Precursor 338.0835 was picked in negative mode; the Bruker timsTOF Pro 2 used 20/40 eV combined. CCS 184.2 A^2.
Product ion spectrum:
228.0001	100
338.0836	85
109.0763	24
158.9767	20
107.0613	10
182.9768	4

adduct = [M-H]-
neutral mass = 339.0905
precursor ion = C16H18Cl2N3O-
formula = C16H19Cl2N3O
smiles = N#CC1CCN(C(=O)NCCCc2ccc(Cl)c(Cl)c2)CC1
